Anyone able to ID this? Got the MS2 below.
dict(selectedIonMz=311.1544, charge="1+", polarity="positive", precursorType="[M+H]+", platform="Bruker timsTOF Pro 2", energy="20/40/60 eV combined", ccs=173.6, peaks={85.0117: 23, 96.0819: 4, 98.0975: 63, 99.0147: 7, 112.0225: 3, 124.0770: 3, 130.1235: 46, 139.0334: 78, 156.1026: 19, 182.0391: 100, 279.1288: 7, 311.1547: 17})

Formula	C14H22N4O2S
Smiles	COC1(C)CCCN(C(=O)NCc2nnc(C3CC3)s2)C1
